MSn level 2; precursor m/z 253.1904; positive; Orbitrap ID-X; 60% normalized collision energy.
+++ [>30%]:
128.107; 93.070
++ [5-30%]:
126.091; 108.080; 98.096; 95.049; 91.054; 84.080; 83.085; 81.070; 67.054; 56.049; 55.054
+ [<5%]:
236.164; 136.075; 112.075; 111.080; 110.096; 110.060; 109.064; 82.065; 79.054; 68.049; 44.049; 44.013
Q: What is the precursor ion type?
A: [M+H]+
Q: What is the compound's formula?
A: C14H24N2O2
Q: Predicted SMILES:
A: NC1CCCC(C(=O)N2C3CCC2CC(O)C3)C1
